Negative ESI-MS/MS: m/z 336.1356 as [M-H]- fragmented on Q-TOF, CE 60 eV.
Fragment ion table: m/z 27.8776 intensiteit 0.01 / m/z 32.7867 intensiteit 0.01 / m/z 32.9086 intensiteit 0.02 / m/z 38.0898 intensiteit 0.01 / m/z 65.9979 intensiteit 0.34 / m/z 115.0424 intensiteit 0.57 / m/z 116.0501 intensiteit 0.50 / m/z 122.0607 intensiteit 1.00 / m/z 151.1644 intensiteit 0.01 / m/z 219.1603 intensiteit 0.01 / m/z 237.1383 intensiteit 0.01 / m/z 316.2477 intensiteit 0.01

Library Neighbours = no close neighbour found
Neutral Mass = 337.1426
Candidate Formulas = C19H19N3O3 (+0.7 ppm), C15H23F3NO2P (+3.0 ppm), C15H15N9O (+8.7 ppm); 50 CHNOPSFCl formulas within 10 ppm
Formula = C19H19N3O3
Fragments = 122.0607 C7H8NO-, 116.0501 C8H6N-, 115.0424 C8H5N-
Smiles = Cc1cc(C)c(CNC(=O)c2c(-c3ccccc3)noc2C)c(=O)[nH]1
